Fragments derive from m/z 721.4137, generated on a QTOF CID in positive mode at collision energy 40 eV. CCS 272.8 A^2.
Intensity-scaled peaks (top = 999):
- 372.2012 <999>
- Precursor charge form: [2M+Na]+
- Formula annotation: C17H27N5O3
- Peak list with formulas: 372.2012 C17H27N5NaO3+
